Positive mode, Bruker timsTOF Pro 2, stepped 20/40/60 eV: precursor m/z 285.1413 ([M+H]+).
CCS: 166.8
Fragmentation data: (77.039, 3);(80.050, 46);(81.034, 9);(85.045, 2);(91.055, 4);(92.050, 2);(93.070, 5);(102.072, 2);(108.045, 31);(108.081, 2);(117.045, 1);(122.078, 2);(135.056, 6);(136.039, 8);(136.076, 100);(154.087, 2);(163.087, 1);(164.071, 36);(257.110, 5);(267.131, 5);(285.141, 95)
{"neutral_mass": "284.1336", "precursor_ion": "C14H19F2N2O2+", "fragments": "164.071 C9H10NO2+; 136.076 C8H10NO+; 80.050 C5H6N+", "formula": "C14H18F2N2O2", "rdbe": "6", "groups": "amide, pyridine", "smiles": "CCOc1cccc(CC(=O)NC2CCCC2(F)F)n1"}
